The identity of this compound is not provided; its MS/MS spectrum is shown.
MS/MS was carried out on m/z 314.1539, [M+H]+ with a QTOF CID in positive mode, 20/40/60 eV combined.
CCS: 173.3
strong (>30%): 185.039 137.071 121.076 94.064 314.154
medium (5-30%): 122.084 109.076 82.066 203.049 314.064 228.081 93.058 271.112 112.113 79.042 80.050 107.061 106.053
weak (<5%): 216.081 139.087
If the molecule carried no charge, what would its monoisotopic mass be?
313.1460
Which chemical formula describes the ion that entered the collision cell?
C14H24N3O3S+
Major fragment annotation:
228.081 C9H14N3O2S+; 185.039 C7H9N2O2S+; 122.084 C7H10N2+; 121.076 C7H9N2+; 109.076 C6H9N2+; 94.064 C6H8N+; 93.058 C6H7N+; 82.066 C5H8N+
Formula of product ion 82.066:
C5H8N+
Precursor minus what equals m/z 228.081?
C5H10O
What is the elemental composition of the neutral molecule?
C14H23N3O3S
RDBE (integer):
5
Functional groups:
sulfonamide, pyridine
Propose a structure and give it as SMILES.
CN(C)c1ccc(S(=O)(=O)N(C)CCC2CCCO2)cn1
